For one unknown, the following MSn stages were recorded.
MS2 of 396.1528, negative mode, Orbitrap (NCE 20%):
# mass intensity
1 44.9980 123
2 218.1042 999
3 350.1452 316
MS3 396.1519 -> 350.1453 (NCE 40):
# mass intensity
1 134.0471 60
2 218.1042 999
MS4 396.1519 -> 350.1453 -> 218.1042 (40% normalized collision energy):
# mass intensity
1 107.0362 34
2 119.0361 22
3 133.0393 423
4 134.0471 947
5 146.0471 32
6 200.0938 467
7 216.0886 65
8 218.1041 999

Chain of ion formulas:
C16H22N5O7- -(CH2O2)-> C15H20N5O5- -(C5H8O4)-> C10H12N5O-
Ion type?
[M+HCOO]-
Candidate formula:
C15H21N5O5
Classification:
Purine nucleosides
Compound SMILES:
n1(C2OC(CO)C(O)C2O)cnc2c(NC3CCCC3O)ncnc21
Give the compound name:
N-2-Hydroxycyclopentyladenosine
